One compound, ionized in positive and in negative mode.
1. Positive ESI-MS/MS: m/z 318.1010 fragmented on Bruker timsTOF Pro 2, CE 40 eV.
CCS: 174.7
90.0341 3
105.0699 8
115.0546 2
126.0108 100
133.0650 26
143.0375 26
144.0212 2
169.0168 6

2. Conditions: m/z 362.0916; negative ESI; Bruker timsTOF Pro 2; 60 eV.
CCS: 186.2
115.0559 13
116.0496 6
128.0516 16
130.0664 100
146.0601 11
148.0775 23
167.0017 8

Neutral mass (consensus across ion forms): 317.0937 from 318.1010 as [M+H]+; 317.0934 from 362.0916 as [M+HCOO]-
FORMULA: C16H16ClN3O2
FRAGMENTS: from the [M+H]+ precursor, 169.0168 C7H6ClN2O+, 143.0375 C6H8ClN2+, 133.0650 C9H9O+, 126.0108 C6H5ClN+, 105.0699 C8H9+
SMILES: C(NC(=O)NC1c2ccccc2CC1O)c1ccc(Cl)cn1
